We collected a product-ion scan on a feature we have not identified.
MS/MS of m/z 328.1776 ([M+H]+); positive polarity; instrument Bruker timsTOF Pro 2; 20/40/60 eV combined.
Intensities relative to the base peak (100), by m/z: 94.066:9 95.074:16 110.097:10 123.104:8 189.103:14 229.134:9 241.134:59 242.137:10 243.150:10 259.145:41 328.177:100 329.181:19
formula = C17H21N5O2
smiles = N#Cc1ccc(OCCN2CCCC(O)(Cn3ccnn3)C2)cc1
